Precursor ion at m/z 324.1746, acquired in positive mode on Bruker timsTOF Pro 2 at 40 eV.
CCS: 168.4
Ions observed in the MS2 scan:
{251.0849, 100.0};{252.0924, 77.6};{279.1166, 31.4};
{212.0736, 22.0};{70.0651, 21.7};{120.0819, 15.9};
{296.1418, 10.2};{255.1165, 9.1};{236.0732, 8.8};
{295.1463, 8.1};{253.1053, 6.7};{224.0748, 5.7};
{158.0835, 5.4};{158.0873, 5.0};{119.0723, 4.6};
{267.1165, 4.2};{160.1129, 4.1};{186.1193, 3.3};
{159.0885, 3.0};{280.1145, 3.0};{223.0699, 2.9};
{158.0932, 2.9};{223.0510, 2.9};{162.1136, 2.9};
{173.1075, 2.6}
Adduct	[M+H]+
Neutral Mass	323.1667
Neutral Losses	C2H4 (ethylene) to 296.1418
Diagnostic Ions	70.0651 = pyrrolinium (proline/pyrrolidine immonium)
Formula	C16H25N3O2S
Groups	sulfone, secondary amine, tertiary amine, aniline nitrogen, benzene ring, piperazine, pyrrolidine
Smiles	CCS(=O)(=O)c1ccc(N2CCN(C3CCNC3)CC2)cc1
Name	1-[4-(ethanesulfonyl)phenyl]-4-(pyrrolidin-3-yl)piperazine
